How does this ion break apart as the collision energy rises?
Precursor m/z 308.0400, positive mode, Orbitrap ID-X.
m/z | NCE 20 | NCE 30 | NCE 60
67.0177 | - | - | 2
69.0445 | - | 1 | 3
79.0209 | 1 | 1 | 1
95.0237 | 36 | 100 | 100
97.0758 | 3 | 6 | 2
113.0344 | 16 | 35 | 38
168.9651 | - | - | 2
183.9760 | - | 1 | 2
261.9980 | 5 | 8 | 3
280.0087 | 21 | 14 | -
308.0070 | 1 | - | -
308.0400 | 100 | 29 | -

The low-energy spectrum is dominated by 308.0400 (C13H15BrN3O+), the high-energy spectrum by 95.0237 (C4H3N2O+).
1. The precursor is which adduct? [M+H]+
2. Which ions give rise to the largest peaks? 280.0087 C11H11BrN3O+; 95.0237 C4H3N2O+
3. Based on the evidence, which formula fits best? C13H14BrN3O
4. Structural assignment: CCn1nccc1C(=O)Nc1ccc(Br)c(C)c1
